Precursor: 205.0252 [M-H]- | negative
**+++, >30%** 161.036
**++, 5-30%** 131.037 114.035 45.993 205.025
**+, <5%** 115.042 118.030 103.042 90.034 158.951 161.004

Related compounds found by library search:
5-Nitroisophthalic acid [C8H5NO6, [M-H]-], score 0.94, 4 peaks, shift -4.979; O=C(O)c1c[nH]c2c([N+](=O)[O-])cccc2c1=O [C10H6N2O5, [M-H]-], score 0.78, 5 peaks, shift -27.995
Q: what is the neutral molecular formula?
C9H6N2O4
Fragment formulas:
161.036 C8H5N2O2-, 131.037 C8H5NO-, 115.042 C8H5N-, 114.035 C8H4N-, 45.993 NO2-
So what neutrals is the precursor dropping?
CO2 (carbon dioxide) to 161.036
What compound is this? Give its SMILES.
O=C(O)c1cc2cccc([N+](=O)[O-])c2[nH]1
Common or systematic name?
7-Nitroindole-2-carboxylic acid
Which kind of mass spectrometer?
Orbitrap ID-X
Collision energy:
stepped or merged NCE 15/20/60
